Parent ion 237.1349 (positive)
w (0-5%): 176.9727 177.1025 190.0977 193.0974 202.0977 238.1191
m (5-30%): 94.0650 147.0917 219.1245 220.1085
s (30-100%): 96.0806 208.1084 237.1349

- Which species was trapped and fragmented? [M+H]+
- Formula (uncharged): C11H16N4O2
- Identify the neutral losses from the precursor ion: H3N (ammonia) to 220.1085
- Assigned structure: NC(=O)c1cc2n(n1)CC1(CCNCC1)OC2
- Which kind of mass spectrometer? Orbitrap ID-X
- Collision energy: NCE 30
